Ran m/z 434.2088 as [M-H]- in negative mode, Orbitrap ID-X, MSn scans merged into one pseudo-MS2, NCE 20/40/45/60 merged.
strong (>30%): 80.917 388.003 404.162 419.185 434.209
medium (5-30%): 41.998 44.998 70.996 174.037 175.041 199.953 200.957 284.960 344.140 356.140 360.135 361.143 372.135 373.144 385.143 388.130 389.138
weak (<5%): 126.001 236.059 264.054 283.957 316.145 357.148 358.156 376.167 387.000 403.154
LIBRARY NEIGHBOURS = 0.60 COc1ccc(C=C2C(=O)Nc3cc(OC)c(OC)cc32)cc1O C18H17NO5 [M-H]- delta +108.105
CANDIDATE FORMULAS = C25H29N3O4 (+0.6 ppm), C19H35Cl2N5O2 (-1.6 ppm), C21H33F3NO3P (+2.4 ppm), C23H34FN3S2 (-4.0 ppm); 56 CHNOPSFCl formulas within 5 ppm
FORMULA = C25H29N3O4
PRECURSOR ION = C25H28N3O4-
DIAGNOSTIC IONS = 41.998 = cyanate
SMILES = c1c(OC)c(OC)cc2c(Nc3ccc(OC)cc3)cc(C(=O)N3CCCC(C)C3)nc12
NAME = 6,7-DIMETHOXY-N-(4-METHOXYPHENYL)-2-(3-METHYLPIPERIDINE-1-CARBONYL)QUINOLIN-4-AMINE
